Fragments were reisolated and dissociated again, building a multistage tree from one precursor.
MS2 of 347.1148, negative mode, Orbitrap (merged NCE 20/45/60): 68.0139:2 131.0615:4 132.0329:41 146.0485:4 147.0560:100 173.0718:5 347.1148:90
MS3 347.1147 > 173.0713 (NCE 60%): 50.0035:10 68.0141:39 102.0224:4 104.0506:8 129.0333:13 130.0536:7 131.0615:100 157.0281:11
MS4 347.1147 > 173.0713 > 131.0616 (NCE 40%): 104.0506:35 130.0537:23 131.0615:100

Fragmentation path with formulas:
C19H15N4O3- -(C9H6N2O2)-> C10H9N2O- -(C2H2O)-> C8H7N2-
adduct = [M-H]-
formula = C19H16N4O3
smiles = Cc1ccc(NC(=O)c2ccc3[nH]c(=O)n(C)c3c2)cc1-c1ncco1
